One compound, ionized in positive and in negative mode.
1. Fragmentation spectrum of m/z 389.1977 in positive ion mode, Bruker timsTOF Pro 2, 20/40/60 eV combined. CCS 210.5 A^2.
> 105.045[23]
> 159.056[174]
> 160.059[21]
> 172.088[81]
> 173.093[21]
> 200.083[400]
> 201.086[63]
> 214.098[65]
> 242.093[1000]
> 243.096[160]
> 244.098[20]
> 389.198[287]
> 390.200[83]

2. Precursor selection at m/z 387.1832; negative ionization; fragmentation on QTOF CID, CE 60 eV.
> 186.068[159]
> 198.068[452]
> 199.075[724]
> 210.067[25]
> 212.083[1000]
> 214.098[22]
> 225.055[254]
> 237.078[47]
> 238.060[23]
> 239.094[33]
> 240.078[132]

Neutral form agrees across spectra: 388.1904 from 389.1977 as [M+H]+, 388.1905 from 387.1832 as [M-H]-.
formula	C23H24N4O2
fragments	from the [M-H]- precursor, 240.078 C13H10N3O2-; 225.055 C12H7N3O2-; 212.083 C12H10N3O-; 198.068 C11H8N3O-; 186.068 C10H8N3O-
smiles	Cc1nc(-c2ccncc2)[nH]c(=O)c1CCC(=O)NC1Cc2ccccc2C1C
